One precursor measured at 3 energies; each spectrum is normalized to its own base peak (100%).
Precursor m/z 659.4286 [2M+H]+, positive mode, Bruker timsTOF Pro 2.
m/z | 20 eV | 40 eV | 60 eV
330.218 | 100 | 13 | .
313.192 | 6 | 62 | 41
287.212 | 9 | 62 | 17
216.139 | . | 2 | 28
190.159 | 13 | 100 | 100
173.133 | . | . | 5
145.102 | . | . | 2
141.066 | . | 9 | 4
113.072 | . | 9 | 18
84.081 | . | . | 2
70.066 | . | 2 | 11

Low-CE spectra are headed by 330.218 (C19H28N3O2+); high-CE spectra are headed by 190.159 (C13H20N+).
{"fragments": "330.218 C19H28N3O2+, 313.192 C19H25N2O2+, 287.212 C18H27N2O+, 216.139 C14H18NO+, 190.159 C13H20N+, 113.072 C5H9N2O+, 70.066 C4H8N+", "formula": "C19H27N3O2", "smiles": "Cc1cc(C)cc(C2CCN(C(=O)C3CCCN3C(N)=O)CC2)c1"}
